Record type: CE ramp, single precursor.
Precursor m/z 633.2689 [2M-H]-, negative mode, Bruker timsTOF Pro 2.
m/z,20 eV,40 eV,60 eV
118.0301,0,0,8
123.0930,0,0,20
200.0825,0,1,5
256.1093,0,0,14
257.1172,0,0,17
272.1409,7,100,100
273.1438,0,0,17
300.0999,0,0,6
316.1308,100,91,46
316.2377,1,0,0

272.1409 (C15H18N3O2-) becomes the base peak at high energy, while 316.1308 (C16H18N3O4-) holds that role at low energy.
{"formula": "C16H19N3O4", "smiles": "COc1cc(NC(=O)c2cn(C(C)C)nc2C)ccc1C(=O)O"}
